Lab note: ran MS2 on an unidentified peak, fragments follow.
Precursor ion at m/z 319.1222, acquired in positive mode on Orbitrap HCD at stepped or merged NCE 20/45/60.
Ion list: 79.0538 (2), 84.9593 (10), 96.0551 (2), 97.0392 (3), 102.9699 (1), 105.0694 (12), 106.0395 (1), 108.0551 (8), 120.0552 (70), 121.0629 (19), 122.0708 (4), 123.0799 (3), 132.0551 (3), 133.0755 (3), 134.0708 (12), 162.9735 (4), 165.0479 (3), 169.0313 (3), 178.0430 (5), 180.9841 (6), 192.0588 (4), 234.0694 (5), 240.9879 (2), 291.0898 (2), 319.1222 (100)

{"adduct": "[M+H]+", "fragments": "134.0708 C7H8N3+, 121.0629 C6H7N3+, 120.0552 C6H6N3+", "formula": "C15H18N4O2S", "rdbe": "9", "smiles": "Cc1ccc(C)c(S(=O)(=O)N2CC(Nc3ncccn3)C2)c1"}
